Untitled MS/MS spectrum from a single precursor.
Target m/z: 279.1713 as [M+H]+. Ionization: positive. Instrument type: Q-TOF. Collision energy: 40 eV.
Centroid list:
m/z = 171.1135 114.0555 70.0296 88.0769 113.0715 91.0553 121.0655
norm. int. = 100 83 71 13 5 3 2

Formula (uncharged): C15H22N2O3
Give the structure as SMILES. Cc1cccc(OCC(C)NC(=O)N2CCOCC2)c1
